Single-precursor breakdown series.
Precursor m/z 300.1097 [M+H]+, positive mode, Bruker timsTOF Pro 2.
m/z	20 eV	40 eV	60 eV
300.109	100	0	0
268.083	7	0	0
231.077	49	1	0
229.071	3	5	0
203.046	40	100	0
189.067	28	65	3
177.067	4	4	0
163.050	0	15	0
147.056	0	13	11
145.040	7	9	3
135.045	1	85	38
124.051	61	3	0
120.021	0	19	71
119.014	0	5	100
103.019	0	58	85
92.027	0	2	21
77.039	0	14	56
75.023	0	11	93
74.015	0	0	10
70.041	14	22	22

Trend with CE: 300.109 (C14H14N5O3+) dominant early, 119.014 (C7H3O2+) dominant late.
What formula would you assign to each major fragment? 231.077 C12H11N2O3+; 203.046 C10H7N2O3+; 189.067 C10H9N2O2+; 163.050 C8H7N2O2+; 147.056 C8H7N2O+; 135.045 C8H7O2+; 119.014 C7H3O2+; 103.019 C7H3O+. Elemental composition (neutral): C14H13N5O3. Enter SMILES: COC(=O)c1ccc(-c2noc(CCn3cncn3)n2)cc1.
